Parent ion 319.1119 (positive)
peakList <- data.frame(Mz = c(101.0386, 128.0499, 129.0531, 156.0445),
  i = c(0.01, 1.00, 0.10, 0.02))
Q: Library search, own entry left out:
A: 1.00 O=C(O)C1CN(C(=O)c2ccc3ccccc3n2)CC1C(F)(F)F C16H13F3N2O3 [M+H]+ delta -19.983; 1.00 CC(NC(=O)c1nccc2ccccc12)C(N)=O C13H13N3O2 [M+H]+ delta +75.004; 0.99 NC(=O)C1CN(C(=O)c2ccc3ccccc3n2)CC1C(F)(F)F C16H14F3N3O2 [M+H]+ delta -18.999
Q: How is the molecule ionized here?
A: [M+H]+
Q: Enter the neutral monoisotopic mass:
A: 318.1038
Q: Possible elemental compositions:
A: C9H18N8OS2 (+0.4 ppm), C13H25ClF2S2 (-2.5 ppm), C16H18N2O3S (+2.5 ppm), C14H23O4PS (-2.7 ppm), C13H19F5OS (-9.6 ppm); 65 CHNOPSFCl formulas within 10 ppm
Q: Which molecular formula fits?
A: C16H18N2O3S
Q: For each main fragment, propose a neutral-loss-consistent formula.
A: 128.0499 C9H6N+
Q: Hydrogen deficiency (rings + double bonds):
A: 9
Q: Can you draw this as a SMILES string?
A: CC1C(C)S(=O)(=O)CCN1C(=O)c1nccc2ccccc12
Q: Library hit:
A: 4-(isoquinoline-1-carbonyl)-2,3-dimethyl-1lambda6-thiomorpholine-1,1-dione
Q: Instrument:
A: Bruker timsTOF Pro 2
Q: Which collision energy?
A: 40 eV
Q: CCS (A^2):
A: 166.8
